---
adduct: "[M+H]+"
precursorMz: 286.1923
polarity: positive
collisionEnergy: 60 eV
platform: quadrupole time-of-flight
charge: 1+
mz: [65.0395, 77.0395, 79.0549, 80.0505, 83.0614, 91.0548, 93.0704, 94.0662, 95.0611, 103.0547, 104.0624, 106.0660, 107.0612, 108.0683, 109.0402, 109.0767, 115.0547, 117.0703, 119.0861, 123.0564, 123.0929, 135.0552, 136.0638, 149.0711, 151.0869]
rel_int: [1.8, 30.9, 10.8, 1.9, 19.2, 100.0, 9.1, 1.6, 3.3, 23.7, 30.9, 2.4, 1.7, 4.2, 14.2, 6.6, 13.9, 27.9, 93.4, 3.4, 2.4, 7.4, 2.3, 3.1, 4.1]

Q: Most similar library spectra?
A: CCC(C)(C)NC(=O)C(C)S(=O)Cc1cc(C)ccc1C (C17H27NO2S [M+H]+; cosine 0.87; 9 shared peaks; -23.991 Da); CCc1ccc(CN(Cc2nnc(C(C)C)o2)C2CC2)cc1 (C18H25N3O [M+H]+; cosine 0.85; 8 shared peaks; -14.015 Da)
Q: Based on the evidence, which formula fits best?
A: C17H23N3O
Q: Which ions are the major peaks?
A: 119.0861 C9H11+, 117.0703 C9H9+, 104.0624 C8H8+, 91.0548 C7H7+, 77.0395 C6H5+
Q: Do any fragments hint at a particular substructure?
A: 91.0548 = benzyl/tropylium; 77.0395 = phenyl
Q: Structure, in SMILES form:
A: Cc1ccc(CNC(=O)c2c(C)n[nH]c2C(C)C)c(C)c1
Q: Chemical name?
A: N-[(2,4-dimethylphenyl)methyl]-3-methyl-5-(propan-2-yl)-1H-pyrazole-4-carboxamide
